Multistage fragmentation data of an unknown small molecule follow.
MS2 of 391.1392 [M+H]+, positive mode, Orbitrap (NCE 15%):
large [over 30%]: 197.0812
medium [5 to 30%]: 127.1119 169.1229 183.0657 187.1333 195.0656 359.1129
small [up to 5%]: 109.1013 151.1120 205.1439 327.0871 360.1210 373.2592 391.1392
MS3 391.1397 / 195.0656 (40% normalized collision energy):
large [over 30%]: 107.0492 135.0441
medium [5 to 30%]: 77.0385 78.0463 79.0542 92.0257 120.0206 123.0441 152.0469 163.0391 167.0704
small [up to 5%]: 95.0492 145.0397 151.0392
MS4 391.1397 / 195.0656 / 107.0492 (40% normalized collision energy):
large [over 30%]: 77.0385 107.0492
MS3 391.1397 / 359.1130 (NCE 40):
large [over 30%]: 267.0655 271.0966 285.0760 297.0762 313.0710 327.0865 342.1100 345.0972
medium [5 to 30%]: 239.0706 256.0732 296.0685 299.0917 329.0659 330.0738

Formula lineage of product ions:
C20H23O8+, minus C10H12O4 gives C10H11O4+, minus C3H4O3 gives C7H7O+
C20H23O8+, minus CH4O gives C19H19O7+
1. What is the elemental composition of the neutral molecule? C20H22O8
2. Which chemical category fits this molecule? Isoflavonoids / Isoflavanquinones
3. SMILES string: COC1=C(OC)C(=O)C(C2COc3c(cc(OC)c(OC)c3OC)C2)=CC1=O
4. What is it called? Abruquinone b
